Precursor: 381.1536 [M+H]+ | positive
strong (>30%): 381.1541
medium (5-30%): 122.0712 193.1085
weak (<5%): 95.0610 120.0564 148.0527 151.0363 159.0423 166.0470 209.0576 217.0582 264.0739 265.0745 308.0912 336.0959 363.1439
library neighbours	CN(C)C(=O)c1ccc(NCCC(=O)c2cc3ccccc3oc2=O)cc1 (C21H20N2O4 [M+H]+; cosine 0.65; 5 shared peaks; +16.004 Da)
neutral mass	380.1460
candidate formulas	C18H19F3N4O2 (+0.8 ppm), C22H27Cl2F (-2.8 ppm), C19H28Cl2F2O (-5.8 ppm), C15H28N2O5S2 (+6.2 ppm), C18H31Cl2O2P (+6.4 ppm); 108 CHNOPSFCl formulas within 10 ppm
formula	C18H19F3N4O2
neutral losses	C2H7N (dimethylamine or ethylamine) to 336.0959
smiles	CCNC(=O)c1ccc(N2CCOC(c3cccc(C(F)(F)F)c3)C2)nn1
instrument	Bruker timsTOF Pro 2
collision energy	stepped 20/40/60 eV
ccs	192.2
